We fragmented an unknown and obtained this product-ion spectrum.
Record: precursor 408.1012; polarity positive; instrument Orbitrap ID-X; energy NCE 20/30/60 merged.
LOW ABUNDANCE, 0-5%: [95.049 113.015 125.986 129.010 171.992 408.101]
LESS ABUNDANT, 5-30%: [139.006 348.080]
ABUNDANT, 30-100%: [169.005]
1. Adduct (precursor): [M+H]+
2. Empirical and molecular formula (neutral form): C20H19ClFNO5
3. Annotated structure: COC(=O)C1CC(Oc2ccccc2F)CN1C(=O)c1cc(Cl)ccc1OC
